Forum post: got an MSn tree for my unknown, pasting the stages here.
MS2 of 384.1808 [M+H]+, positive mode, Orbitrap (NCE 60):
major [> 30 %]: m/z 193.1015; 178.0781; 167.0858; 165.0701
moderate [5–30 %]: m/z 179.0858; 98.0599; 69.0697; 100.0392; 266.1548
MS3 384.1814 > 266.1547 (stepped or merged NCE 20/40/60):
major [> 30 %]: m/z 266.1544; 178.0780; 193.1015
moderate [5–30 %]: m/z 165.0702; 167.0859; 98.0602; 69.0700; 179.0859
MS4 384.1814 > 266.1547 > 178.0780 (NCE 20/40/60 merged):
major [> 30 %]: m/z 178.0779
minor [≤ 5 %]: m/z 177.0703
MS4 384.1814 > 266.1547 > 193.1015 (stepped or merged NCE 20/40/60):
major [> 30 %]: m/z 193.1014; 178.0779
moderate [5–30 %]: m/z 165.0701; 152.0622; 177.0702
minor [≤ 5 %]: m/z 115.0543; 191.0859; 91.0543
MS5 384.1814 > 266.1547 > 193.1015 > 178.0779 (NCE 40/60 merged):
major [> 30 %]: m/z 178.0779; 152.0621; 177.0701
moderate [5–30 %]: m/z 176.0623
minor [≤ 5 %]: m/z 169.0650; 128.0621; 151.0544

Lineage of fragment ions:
C22H26NO5+ -(C4H6O4)-> C18H20NO+ -(C4H10NO)-> C14H10+
C22H26NO5+ -(C4H6O4)-> C18H20NO+ -(C3H7NO)-> C15H13+ -(CH3)-> C14H10+
1. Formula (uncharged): C22H25NO5
2. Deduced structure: CC(CC(Cc1ccc(-c2ccccc2)cc1)NC(=O)CCC(=O)O)C(=O)O
3. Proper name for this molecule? Sacubitrilat
